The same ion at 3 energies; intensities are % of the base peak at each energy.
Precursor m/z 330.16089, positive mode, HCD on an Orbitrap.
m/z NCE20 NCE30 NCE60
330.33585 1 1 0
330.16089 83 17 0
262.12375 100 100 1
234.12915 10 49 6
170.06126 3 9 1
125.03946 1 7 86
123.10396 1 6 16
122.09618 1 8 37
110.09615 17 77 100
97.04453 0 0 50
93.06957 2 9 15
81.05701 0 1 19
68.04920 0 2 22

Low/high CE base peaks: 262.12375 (C15H17FNO2+) / 110.09615 (C7H12N+).
1. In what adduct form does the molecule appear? [M+H]+
2. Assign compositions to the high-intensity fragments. 262.12375 C15H17FNO2+; 234.12915 C14H17FNO+; 125.03946 C7H6FO+; 123.10396 C8H13N+; 122.09618 C8H12N+; 110.09615 C7H12N+; 97.04453 C6H6F+; 93.06957 C7H9+
3. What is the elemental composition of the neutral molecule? C18H20FN3O2
4. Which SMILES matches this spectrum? O=C(COc1ccccc1F)N1C2CCC1CC(n1cccn1)C2
